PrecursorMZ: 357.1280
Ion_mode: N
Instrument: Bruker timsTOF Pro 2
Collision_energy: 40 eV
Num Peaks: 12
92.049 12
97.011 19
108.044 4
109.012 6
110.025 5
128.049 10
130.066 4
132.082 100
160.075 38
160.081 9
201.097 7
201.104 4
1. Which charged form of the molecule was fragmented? [M-H]-
2. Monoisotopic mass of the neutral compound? 358.1351
3. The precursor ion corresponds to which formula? C19H21N2O3S-
4. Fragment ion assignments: 160.075 C10H10NO-, 132.082 C9H10N-, 128.049 C9H6N-, 97.011 C5H5S-, 92.049 C6H6N-
5. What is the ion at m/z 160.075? C10H10NO-
6. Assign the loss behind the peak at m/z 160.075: C9H11NO2S
7. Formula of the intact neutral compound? C19H22N2O3S
8. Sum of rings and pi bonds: 10
9. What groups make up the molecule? carboxylic acid; lactam; tertiary amine; benzene ring; thiophene
10. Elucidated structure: CCN(Cc1cc(C(=O)O)sc1C)C1CCN(c2ccccc2)C1=O
